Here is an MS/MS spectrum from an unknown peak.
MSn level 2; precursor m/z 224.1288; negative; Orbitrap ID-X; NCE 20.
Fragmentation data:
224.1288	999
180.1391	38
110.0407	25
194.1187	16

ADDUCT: [M-H]-
PRECURSOR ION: C12H18NO3-
FRAGMENTS: 180.1391 C11H18NO-
FORMULA: C12H19NO3
NAME: 1-(4-methylcyclohexyl)-5-oxopyrrolidine-3-carboxylic acid
SMILES: C1(N2CC(C(=O)O)CC2=O)CCC(C)CC1
